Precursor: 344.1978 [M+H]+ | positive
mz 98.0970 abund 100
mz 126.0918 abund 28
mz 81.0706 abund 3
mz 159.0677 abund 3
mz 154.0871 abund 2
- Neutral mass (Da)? 343.1896
- Give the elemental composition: C19H25N3O3
- Formula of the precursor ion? C19H26N3O3+
- Structure, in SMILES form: COc1ccc2[nH]cc(CCNC(=O)CN3CCCCCC3=O)c2c1
- Instrument: Bruker timsTOF Pro 2
- Collision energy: 60 eV
- CCS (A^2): 177.0
